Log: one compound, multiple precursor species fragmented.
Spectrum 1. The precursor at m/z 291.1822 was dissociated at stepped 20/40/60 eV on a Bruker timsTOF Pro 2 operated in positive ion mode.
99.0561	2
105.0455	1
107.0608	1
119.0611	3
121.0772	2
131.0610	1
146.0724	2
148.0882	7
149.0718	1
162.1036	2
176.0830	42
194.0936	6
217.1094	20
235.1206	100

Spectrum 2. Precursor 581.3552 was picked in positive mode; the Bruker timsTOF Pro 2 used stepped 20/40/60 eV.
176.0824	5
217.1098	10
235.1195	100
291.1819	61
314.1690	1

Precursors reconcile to 290.1749 from 291.1822 as [M+H]+; 290.1740 from 581.3552 as [2M+H]+.
Q: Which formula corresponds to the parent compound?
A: C15H22N4O2
Q: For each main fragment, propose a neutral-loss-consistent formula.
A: from the [2M+H]+ precursor, 291.1819 C15H23N4O2+, 235.1195 C11H15N4O2+, 217.1098 C11H13N4O+, 176.0824 C9H10N3O+
Q: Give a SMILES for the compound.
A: CN(C(=O)c1cc(N2CCNC(=O)C2)ccn1)C(C)(C)C
